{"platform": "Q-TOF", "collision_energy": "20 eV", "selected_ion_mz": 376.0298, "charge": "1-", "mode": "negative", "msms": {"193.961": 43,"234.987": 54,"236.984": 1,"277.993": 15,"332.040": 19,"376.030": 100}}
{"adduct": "[M-H]-", "neutral_losses": "CO2 (carbon dioxide) to 332.040", "formula": "C16H16BrN3O3", "rdbe": "10", "groups": "carboxylic acid; amide; benzene ring; pyrrolidine; pyrazole; aryl bromide", "name": "1-[1-(4-bromophenyl)-5-methyl-1H-pyrazole-3-carbonyl]pyrrolidine-3-carboxylic acid", "smiles": "Cc1cc(C(=O)N2CCC(C(=O)O)C2)nn1-c1ccc(Br)cc1"}
